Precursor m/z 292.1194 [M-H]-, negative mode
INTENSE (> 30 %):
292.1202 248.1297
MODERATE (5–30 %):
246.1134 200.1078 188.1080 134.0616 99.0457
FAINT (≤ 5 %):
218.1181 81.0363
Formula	C15H19NO5
Fragments	248.1297 C14H18NO3-; 246.1134 C14H16NO3-; 188.1080 C12H14NO-; 134.0616 C8H8NO-; 99.0457 C5H7O2-
Neutral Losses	CO2 (carbon dioxide) to 248.1297, CH2O2 (formic acid (or H2O + CO)) to 246.1134
Smiles	Cc1c(C(=O)O)cccc1C(=O)NCC1(CO)CCOC1
Instrument	Bruker timsTOF Pro 2
Collision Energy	20 eV
Ccs	175.4
